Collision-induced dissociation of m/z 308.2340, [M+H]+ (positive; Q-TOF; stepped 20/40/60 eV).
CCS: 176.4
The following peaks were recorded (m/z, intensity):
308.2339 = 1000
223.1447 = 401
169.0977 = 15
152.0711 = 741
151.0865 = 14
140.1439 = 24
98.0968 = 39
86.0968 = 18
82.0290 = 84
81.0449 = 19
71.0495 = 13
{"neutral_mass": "307.2260", "precursor_ion": "C17H30N3O2+", "fragments": "223.1447 C12H19N2O2+, 152.0711 C8H10NO2+, 98.0968 C6H12N+, 82.0290 C4H4NO+", "neutral_losses": "C5H11N (piperidine) to 223.1447", "formula": "C17H29N3O2", "rdbe": "5", "groups": "amide; tertiary amine; piperidine", "smiles": "N(CC(C)CN1CCCCC1)C(=O)c1c(C)noc1C(C)C"}
